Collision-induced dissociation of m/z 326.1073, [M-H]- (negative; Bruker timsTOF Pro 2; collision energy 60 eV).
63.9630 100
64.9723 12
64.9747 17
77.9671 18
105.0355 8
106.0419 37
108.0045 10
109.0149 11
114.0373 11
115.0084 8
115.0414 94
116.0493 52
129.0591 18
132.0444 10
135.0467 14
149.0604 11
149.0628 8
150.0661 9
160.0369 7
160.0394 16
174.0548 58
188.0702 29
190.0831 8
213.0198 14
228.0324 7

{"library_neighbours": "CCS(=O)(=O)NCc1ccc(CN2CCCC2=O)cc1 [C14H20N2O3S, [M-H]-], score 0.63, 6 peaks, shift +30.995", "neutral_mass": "327.1140", "formula": "C15H21NO5S", "fragments": "149.0604 C9H9O2-, 135.0467 C8H7O2-, 106.0419 C7H6O-, 77.9671 NO2S-, 63.9630 O2S-", "smiles": "O(C)C(=O)c1cccc(S(=O)(=O)NC2CCOC(C)C2)c1C"}
